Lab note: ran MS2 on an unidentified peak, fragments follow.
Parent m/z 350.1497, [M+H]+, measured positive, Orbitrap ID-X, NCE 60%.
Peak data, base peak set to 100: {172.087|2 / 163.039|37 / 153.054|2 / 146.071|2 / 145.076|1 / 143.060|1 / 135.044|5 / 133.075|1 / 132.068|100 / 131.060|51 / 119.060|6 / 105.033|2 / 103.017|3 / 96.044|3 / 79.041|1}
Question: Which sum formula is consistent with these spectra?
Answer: C20H19N3O3
Question: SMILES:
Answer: COC(=O)c1ccc(C(=O)N(Cc2cnc3ccccn23)C2CC2)cc1
